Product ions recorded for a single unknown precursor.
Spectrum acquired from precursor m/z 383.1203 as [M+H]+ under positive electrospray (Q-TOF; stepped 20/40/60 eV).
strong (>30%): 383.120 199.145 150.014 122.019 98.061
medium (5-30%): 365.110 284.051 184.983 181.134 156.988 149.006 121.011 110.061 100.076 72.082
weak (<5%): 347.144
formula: C18H23ClN2O3S
smiles: C(=O)(C1CC1c1ccc(Cl)s1)N1CCCC(O)(C(=O)N2CCCC2)C1
